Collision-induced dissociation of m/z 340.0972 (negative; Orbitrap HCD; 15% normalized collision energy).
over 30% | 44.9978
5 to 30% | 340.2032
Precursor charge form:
[M+HCOO]-
Based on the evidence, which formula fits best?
C13H17N3O3S
Compound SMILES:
c1c(S(=O)(=O)N(CC(C)O)c2ccccc2)cnn1C
